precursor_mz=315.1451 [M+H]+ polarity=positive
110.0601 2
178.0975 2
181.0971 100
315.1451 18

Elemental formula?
C16H18N4O3
Elemental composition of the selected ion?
C16H19N4O3+
Major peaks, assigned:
181.0971 C9H13N2O2+
Compute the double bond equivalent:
10
Substructures:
amide; furan; pyrazole
Which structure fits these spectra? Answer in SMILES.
Cc1noc(C)c1CC(=O)NCCn1cc(-c2ccoc2)cn1
Instrument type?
Orbitrap ID-X
Which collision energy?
NCE 20
